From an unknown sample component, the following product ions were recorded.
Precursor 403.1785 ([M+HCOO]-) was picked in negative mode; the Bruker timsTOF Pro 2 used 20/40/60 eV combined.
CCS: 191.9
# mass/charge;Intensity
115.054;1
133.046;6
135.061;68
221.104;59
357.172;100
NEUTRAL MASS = 358.1805
FRAGMENTS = 357.172 C19H22FN4O2-, 221.104 C10H13N4O2-, 135.061 C9H8F-
NEUTRAL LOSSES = CH2O2 (formic acid from the adduct) to 357.172
FORMULA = C19H23FN4O2
SMILES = c1nnc(C2CC(O)C(CNC(=O)CC=Cc3cccc(F)c3)C2)n1C
